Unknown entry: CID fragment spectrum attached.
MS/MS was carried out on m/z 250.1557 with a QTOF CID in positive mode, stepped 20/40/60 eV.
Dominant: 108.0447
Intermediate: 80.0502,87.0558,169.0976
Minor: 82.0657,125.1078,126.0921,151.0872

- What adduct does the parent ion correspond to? [M+H]+
- What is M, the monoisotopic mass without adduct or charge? 249.1477
- Lost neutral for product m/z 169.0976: C5H7N
- Molecular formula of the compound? C13H19N3O2
- How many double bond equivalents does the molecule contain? 6
- Functional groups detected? amide
- Propose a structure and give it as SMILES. Cn1cccc1C(=O)NCCNC(=O)C1CCC1
